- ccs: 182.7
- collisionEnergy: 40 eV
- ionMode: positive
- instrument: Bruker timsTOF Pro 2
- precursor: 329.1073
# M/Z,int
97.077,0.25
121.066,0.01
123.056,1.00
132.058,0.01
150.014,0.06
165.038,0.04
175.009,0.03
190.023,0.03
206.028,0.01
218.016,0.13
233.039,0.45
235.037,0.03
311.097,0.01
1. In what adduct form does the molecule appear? [M+H]+
2. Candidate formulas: C16H16N4O2S (+1.9 ppm), C11H17ClN8S (+4.5 ppm), C13H22F2O3S2 (+6.6 ppm), C17H17N2O3P (+7.1 ppm); 72 CHNOPSFCl formulas within 10 ppm
3. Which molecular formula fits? C16H16N4O2S
4. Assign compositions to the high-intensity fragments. 233.039 C11H9N2O2S+; 218.016 C10H6N2O2S+; 175.009 C7H3N4S+; 123.056 C6H7N2O+; 97.077 C5H9N2+
5. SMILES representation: n1(C)nc(C)cc1C(=O)Nc1nc(-c2ccc(OC)cc2)cs1
6. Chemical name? N-[4-(4-methoxyphenyl)-1,3-thiazol-2-yl]-1,3-dimethyl-1H-pyrazole-5-carboxamide
